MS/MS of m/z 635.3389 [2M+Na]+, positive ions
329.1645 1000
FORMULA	C17H23FN2O2
INSTRUMENT	Bruker timsTOF Pro 2
COLLISION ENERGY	20/40/60 eV combined
CCS	261.1
